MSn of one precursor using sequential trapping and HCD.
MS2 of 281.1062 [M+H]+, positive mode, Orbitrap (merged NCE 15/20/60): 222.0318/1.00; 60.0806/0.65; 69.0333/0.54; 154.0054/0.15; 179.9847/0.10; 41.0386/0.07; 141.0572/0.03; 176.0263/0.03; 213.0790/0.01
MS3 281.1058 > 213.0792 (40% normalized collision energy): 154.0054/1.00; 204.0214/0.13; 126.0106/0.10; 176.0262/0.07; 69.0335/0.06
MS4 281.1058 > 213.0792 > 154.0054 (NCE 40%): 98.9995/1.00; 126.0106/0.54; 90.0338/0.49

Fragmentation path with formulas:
C14H18ClN2O2+ -(C4H4O)-> C10H14ClN2O+ -(C3H9N)-> C7H5ClNO+
1. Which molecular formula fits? C14H17ClN2O2
2. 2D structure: CC(C)NC(=O)c1ccc(Cl)cc1NC(=O)C1CC1
